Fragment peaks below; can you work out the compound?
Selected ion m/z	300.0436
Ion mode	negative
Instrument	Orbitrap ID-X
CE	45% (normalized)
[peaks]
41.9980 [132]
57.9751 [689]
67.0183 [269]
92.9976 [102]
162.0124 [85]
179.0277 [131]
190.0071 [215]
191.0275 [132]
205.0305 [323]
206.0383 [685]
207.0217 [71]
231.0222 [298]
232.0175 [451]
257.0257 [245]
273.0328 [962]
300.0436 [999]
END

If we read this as [M-H]-, the neutral should be 300.0436 + 1.0073 = 301.0509 Da.
Even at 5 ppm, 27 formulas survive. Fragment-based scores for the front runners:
C12H13FNO5P -2.2 ppm, 76%
C13H13ClFNO4 -2.8 ppm, 80%
C14H11N3O3S -4.1 ppm, 99%
C8H10F3N3O6 -4.3 ppm, 86%
Fragment-based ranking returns C14H11N3O3S; error = -4.1 ppm, RDBE = 11.
Observed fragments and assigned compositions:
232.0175 C10H6N3O2S-, loss of C4H4O
206.0383 C9H8N3OS-, loss of C5H2O2
191.0275 C9H7N2OS-, loss of C5H3NO2
190.0071 C8H4N3OS-, loss of C6H6O2
179.0277 C8H7N2OS-, loss of C6H3NO2
162.0124 C7H4N3S-, loss of C7H6O3
92.9976 C5HO2-, loss of C9H9N3OS
67.0183 C4H3O-, loss of C10H7N3O2S
41.9980 CNO-, loss of C13H10N2O2S; cyanate
Fragment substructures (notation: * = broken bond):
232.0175 *C(=O)Nc1nc2ccc(NC(C)=O)cc2s1
206.0383 *Nc1nc2ccc(NC(C)=O)cc2s1
191.0275 *c1nc2ccc(NC(C)=O)cc2s1
162.0124 *Nc1ccc2nc(N*)sc2c1
The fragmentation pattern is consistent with c1cc2nc(NC(=O)c3ccco3)sc2cc1NC(C)=O, formula C14H11N3O3S.
